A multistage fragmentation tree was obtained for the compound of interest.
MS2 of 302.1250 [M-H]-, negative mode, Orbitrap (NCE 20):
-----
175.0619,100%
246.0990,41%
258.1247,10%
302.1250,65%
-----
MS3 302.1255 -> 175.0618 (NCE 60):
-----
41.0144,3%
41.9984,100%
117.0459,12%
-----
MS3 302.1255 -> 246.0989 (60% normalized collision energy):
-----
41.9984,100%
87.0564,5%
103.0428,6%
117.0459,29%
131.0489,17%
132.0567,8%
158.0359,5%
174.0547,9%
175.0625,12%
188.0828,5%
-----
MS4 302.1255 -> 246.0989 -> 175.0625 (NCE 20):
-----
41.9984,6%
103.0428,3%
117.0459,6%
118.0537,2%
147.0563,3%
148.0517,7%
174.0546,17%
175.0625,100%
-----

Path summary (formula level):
C14H16N5O3- -(C6H9NO2)-> C8H7N4O-
C14H16N5O3- -(C3H4O)-> C11H12N5O2- -(C3H5NO)-> C8H7N4O-
What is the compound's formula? C14H17N5O3
Structure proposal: [nH]1c(-c2cccc(NC(=O)C(C)NC(=O)CC)c2)n[nH]c1=O
